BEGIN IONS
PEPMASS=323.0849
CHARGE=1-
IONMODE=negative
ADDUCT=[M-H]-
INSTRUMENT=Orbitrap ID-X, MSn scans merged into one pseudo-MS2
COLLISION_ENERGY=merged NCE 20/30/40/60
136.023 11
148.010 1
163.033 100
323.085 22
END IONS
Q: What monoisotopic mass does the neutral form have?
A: 324.0932
Q: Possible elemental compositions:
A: C10H20N4O4S2 (-1.3 ppm), C8H20ClF2N4O3P (-2.4 ppm), C10H12N8O5 (-2.7 ppm), C18H16N2O2S (-3.3 ppm), C12H21ClF4OS (-4.9 ppm); 38 CHNOPSFCl formulas within 5 ppm
Q: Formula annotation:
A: C18H16N2O2S
Q: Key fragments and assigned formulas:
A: 163.033 C8H7N2S-; 136.023 C7H6NS-
Q: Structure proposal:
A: Cc1ccc2nc(NC(=O)Cc3ccc4c(c3)CCO4)sc2c1
